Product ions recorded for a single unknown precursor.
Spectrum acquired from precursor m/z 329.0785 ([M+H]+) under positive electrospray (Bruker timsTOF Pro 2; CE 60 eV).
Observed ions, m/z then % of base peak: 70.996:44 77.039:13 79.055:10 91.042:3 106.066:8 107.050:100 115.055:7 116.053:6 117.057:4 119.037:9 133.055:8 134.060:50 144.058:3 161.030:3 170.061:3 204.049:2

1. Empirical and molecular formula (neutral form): C17H16N2OS2
2. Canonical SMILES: COc1ccccc1-c1nc(CSc2ccc(C)cn2)cs1
